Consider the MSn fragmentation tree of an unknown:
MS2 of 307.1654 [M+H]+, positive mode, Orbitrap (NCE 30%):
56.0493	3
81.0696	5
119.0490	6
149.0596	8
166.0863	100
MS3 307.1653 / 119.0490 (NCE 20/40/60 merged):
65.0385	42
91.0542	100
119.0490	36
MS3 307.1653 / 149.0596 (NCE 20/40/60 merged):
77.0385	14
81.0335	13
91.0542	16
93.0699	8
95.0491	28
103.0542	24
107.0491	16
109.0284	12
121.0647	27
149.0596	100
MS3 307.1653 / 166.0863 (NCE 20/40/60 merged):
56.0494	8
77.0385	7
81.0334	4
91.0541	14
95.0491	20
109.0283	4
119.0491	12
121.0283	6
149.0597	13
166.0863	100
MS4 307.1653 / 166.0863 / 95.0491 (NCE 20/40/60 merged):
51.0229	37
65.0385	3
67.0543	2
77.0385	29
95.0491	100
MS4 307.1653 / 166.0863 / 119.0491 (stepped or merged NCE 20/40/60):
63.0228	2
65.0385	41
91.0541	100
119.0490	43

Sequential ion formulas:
C16H23N2O4+, minus C8H16N2O3 gives C8H7O+
C16H23N2O4+, minus C7H14N2O2 gives C9H9O2+
C16H23N2O4+, minus C7H11NO2 gives C9H12NO2+, minus C3H5NO gives C6H7O+
C16H23N2O4+, minus C7H11NO2 gives C9H12NO2+, minus CH5NO gives C8H7O+
formula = C16H22N2O4
smiles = O=C(NCC1COc2ccccc2O1)NC1CCC(O)CC1
